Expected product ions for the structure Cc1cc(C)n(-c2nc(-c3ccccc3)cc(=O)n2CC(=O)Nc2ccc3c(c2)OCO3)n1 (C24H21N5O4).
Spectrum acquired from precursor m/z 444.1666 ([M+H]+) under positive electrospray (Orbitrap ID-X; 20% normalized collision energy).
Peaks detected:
109.0759 3
267.1239 26 C15H15N4O+
279.1242 15 C16H15N4O+
307.1189 97 C17H15N4O2+
444.1663 100 C24H22N5O4+
